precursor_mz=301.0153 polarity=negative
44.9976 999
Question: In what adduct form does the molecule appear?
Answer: [M+HCOO]-
Question: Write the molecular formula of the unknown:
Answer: C11H10Cl2N2O
Question: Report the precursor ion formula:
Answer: C12H11Cl2N2O3-
Question: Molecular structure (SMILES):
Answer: c1cc(Cl)cc(Cl)c1C(O)Cn1ccnc1
Question: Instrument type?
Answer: Orbitrap ID-X
Question: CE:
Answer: NCE 15%
